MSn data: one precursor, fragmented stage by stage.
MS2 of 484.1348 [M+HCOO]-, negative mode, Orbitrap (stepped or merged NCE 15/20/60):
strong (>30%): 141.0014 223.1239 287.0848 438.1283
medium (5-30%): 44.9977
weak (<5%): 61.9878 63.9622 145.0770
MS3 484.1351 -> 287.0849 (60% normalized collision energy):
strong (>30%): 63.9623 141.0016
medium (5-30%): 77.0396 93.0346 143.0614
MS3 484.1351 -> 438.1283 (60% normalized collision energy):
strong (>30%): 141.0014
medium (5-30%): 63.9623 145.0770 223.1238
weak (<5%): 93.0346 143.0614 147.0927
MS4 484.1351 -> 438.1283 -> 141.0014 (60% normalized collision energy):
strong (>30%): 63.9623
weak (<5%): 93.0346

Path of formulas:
C24H23FN3O5S- -(C9H8FNO3)-> C15H15N2O2S-
C24H23FN3O5S- -(CH2O2)-> C23H21FN3O3S- -(C17H16FN3O)-> C6H5O2S-
Formula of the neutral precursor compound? C23H22FN3O3S. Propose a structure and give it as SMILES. c1cc2c(cc1NC(=O)NCc1ccc(F)cc1)N(S(=O)(=O)c1ccccc1)CCC2.
